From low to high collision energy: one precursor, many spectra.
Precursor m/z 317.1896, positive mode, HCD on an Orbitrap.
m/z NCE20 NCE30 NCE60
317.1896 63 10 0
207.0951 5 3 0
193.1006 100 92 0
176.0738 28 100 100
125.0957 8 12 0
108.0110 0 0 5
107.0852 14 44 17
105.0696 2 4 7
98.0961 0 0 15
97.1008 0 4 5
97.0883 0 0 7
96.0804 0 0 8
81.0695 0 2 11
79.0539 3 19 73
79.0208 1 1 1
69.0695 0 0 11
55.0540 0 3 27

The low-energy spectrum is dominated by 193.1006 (C7H17N2O2S+), the high-energy spectrum by 176.0738 (C7H14NO2S+).
Q: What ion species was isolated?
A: [M+H]+
Q: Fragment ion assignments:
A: 193.1006 C7H17N2O2S+, 176.0738 C7H14NO2S+, 125.0957 C8H13O+, 107.0852 C8H11+, 98.0961 C6H12N+, 81.0695 C6H9+, 79.0539 C6H7+, 69.0695 C5H9+
Q: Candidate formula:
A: C15H28N2O3S
Q: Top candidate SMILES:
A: C1CC(CNC(=O)CCC2CCCC2)CCN1S(C)(=O)=O
